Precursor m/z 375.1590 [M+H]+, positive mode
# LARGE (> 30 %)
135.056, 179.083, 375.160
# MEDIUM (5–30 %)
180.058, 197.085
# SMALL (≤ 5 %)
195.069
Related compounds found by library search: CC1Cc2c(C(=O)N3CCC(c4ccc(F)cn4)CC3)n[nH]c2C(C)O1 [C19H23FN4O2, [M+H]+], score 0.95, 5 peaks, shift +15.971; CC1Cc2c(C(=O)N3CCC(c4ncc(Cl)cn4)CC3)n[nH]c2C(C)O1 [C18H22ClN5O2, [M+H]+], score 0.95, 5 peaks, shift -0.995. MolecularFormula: C19H23ClN4O2. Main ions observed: 197.085 C10H14ClN2+, 195.069 C10H12ClN2+, 180.058 C10H11ClN+. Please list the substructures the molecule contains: amide, pyridine, piperidine, pyrazole, aryl chloride. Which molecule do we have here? rac-5-chloro-2-{1-[(5R,7S)-5,7-dimethyl-1H,4H,5H,7H-pyrano[3,4-c]pyrazole-3-carbonyl]piperidin-4-yl}pyridine. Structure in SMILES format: C1c2c(C(=O)N3CCC(c4ccc(Cl)cn4)CC3)n[nH]c2C(C)OC1C. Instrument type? Bruker timsTOF Pro 2. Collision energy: stepped 20/40/60 eV. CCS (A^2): 190.8.
